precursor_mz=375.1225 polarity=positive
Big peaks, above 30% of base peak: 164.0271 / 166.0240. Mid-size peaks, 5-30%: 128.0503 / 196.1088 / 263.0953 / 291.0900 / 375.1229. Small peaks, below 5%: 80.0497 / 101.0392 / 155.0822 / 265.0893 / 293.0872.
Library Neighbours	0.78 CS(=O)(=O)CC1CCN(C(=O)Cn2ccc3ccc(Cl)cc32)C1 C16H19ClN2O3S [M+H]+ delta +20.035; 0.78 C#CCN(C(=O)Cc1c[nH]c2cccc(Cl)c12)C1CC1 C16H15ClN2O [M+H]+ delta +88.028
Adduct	[M+H]+
Formula	C18H19ClN4O3
Fragments	196.1088 C9H14N3O2+; 164.0271 C9H7ClN+; 128.0503 C9H6N+
Name	2-(6-chloro-1H-indol-1-yl)-1-[(2R,4S)-4-methoxy-2-(5-methyl-1,3,4-oxadiazol-2-yl)pyrrolidin-1-yl]ethan-1-one
Smiles	COC1CC(c2nnc(C)o2)N(C(=O)Cn2ccc3ccc(Cl)cc32)C1
Instrument	Bruker timsTOF Pro 2
Collision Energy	20/40/60 eV combined
Ccs	179.3
